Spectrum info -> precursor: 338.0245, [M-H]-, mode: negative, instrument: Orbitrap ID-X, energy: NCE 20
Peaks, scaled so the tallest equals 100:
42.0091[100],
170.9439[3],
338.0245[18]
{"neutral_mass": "339.0331", "formula": "C12H14BrN5O2", "smiles": "CCCn1nnnc1NC(=O)COc1ccc(Br)cc1"}
